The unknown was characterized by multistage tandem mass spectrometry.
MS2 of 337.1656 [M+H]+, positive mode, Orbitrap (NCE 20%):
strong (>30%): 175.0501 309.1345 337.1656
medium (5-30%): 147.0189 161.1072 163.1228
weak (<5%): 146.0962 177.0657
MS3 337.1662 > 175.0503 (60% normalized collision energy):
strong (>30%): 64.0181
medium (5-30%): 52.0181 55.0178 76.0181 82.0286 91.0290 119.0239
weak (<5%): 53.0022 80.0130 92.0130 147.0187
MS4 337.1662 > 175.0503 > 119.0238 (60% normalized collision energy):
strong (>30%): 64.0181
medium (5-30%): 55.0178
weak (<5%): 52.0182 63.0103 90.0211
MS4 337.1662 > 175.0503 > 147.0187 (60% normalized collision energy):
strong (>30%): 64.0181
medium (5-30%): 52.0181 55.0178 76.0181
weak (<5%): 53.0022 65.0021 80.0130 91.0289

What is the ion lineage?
C19H21N4O2+ -(C10H14N2)-> C9H7N2O2+ -(C3H4O)-> C6H3N2O+
C19H21N4O2+ -(C10H14N2)-> C9H7N2O2+ -(C2H4)-> C7H3N2O2+
{"formula": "C19H20N4O2", "smiles": "CCc1noc2ncc(C(=O)N3CCC(c4ccccn4)CC3)cc12"}
